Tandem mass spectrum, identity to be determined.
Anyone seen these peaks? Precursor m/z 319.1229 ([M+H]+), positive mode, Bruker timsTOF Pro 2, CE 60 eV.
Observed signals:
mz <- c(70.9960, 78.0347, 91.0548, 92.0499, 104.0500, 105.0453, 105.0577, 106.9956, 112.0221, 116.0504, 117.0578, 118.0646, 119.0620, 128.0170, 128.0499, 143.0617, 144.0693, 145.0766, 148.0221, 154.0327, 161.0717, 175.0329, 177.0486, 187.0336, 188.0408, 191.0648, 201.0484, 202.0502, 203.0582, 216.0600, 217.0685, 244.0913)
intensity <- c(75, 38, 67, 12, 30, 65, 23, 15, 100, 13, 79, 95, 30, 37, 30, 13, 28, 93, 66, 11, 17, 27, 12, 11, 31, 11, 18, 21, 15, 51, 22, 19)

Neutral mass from [M+H]+: 319.1229 - 1.0073 = 318.1156 Da.
10 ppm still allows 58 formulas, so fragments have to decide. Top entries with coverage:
C12H19FN4O3S -1.8 ppm, 84%
C15H18N4O2S +1.8 ppm, 89%
C13H23N2O3PS -3.4 ppm, 77%
C10H19ClN8S +4.5 ppm, 79%
The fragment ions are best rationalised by C15H18N4O2S (delta +1.8 ppm, RDBE 9).
How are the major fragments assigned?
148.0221 C8H6NS+, loss of C7H13N3O2
145.0766 C9H9N2+, loss of C6H10N2O2S
118.0646 C8H8N+, loss of C7H11N3O2S
117.0578 C8H7N+, loss of C7H12N3O2S
112.0221 C5H6NS+, loss of C10H13N3O2
Substructures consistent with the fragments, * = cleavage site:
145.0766 *c1cc(N2CCC(*)C2)ccn1
112.0221 *Cc1csc(C)n1
Taken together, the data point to c1(C)nc(COC2CCN(c3ccnc(C(N)=O)c3)C2)cs1 (C15H18N4O2S).
